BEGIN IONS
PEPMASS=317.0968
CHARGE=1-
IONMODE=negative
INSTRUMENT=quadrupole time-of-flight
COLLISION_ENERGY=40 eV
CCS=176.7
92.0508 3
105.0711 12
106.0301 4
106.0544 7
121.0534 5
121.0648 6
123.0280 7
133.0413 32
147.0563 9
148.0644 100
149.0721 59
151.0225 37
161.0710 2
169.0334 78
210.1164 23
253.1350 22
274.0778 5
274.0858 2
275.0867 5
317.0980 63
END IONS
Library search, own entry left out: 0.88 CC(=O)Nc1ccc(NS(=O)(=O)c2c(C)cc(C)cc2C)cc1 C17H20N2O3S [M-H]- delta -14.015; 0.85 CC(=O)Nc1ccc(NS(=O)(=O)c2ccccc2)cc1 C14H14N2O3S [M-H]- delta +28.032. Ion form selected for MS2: [M-H]-. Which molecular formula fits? C16H18N2O3S. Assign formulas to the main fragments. 169.0334 C8H9O2S-, 151.0225 C8H7OS-, 149.0721 C8H9N2O-, 148.0644 C8H8N2O-, 147.0563 C8H7N2O-, 133.0413 C7H5N2O-, 106.0544 C6H6N2-, 105.0711 C8H9-. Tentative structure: CC(=O)Nc1ccc(NS(=O)(=O)c2ccc(C)cc2C)cc1. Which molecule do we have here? N-[4-(2,4-dimethylbenzenesulfonamido)phenyl]acetamide.
